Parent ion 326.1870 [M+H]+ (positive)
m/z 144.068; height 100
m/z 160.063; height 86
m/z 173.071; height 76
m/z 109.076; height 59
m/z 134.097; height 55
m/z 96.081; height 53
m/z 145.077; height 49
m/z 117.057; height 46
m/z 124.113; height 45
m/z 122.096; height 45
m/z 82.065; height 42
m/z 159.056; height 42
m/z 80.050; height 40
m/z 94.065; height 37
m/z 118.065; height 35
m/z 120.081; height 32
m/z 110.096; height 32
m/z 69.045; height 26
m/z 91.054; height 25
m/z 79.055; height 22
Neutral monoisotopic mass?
325.1790
Which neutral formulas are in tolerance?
C19H23N3O2 (+2.1 ppm), C16H27ClF3N (+4.0 ppm), C14H21F2N7 (-9.0 ppm); 27 CHNOPSFCl formulas within 10 ppm
Top-ranked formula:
C19H23N3O2
What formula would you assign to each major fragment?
173.071 C10H9N2O+, 160.063 C9H8N2O+, 144.068 C9H8N2+
Does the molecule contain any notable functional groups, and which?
amide; methoxy; tertiary amine; benzene ring; pyridine; piperidine
Molecular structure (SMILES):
COc1ccc(NC(=O)C2CCN(C3CC3)CC2)c2cccnc12
Which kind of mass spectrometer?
Bruker timsTOF Pro 2
Which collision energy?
60 eV
Collision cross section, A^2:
184.7
